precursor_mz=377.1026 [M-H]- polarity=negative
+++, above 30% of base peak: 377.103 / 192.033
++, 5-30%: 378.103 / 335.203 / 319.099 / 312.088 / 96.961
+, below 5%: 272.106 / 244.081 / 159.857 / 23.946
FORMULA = C17H19ClN4O4
SMILES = Cc1nc(C(=O)N(CC(=O)O)C2CCOCC2)nn1-c1ccc(Cl)cc1
NAME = 2-{1-[1-(4-chlorophenyl)-5-methyl-1H-1,2,4-triazol-3-yl]-N-(oxan-4-yl)formamido}acetic acid
INSTRUMENT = Bruker timsTOF Pro 2
COLLISION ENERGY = stepped 20/40/60 eV
CCS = 201.5
